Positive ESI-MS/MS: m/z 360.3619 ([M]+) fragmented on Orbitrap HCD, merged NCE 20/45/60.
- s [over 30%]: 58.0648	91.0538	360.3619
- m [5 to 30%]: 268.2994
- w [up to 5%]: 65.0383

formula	C25H46N+
fragments	268.2994 C18H38N+, 91.0538 C7H7+, 58.0648 C3H8N+
neutral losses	C7H8 (toluene) to 268.2994
groups	quaternary ammonium; benzene ring; long alkyl chain
name	Cetalkonium
smiles	CCCCCCCCCCCCCCCC[N+](C)(C)Cc1ccccc1
